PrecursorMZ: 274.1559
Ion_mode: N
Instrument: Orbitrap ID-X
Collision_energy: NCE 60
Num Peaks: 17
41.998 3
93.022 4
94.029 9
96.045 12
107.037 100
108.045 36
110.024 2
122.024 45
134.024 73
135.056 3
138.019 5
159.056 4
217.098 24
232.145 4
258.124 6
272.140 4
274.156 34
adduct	[M-H]-
neutral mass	275.1634
candidate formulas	C15H21N3O2 (-0.7 ppm), C10H21F4N3O (+4.0 ppm), C12H22FN3O3 (-4.9 ppm); 6 CHNOPSFCl formulas within 5 ppm
formula	C15H21N3O2
fragments	217.098 C12H13N2O2-, 134.024 C7H4NO2-, 108.045 C6H6NO-, 107.037 C6H5NO-, 96.045 C5H6NO-
smiles	CN1CC2CN(C(=O)Cc3cncc(O)c3)CC2(C)C1
